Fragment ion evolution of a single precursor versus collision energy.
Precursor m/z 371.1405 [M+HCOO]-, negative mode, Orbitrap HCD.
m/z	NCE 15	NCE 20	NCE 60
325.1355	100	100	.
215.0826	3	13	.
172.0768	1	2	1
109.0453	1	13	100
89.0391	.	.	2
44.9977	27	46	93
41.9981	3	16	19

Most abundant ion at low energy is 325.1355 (C19H18FN2O2-); at high energy it is 109.0453 (C7H6F-).
Q: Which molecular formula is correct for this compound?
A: C19H19FN2O2
Q: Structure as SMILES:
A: O=C(Cc1cccc(F)c1)NC1CCC(=O)NC1c1ccccc1
